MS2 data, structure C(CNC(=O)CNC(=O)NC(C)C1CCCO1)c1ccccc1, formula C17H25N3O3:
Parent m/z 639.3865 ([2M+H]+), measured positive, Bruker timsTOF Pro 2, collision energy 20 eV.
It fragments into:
big peaks (above 30% of base peak) | 320.1959 [C17H26N3O3+]
mid-size peaks (5-30%) | 179.1192 [C10H15N2O+]
small peaks (below 5%) | 199.1098
